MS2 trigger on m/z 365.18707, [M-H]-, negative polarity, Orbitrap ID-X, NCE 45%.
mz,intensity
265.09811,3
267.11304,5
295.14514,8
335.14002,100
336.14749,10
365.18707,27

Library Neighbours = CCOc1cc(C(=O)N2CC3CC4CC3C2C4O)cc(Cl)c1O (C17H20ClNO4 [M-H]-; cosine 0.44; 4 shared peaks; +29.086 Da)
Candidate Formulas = C22H26N2O3 (0.0 ppm), C17H29F3N2OS (-2.5 ppm), C16H27N6O2P (+2.8 ppm), C17H26F4N2O2 (+3.6 ppm), C20H31O4P (-4.5 ppm); 26 CHNOPSFCl formulas within 5 ppm
Formula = C22H26N2O3
Smiles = CCOc1ccc(C(=O)Nc2ccc3c(c2)N(C(=O)C(C)C)CCC3)cc1
